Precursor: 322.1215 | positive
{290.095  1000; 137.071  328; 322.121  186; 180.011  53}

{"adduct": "[M+H]+", "neutral_mass": "321.1147", "formula": "C15H19N3O3S", "neutral_losses": "CH4O (methanol) to 290.095", "name": "methyl 4,5-dimethyl-2-{[(1,3,5-trimethyl-1H-pyrazol-4-yl)carbonyl]amino}-3-thiophenecarboxylate", "smiles": "COC(=O)c1c(NC(=O)c2c(C)nn(C)c2C)sc(C)c1C", "instrument": "Orbitrap ID-X", "collision_energy": "20% (normalized)"}
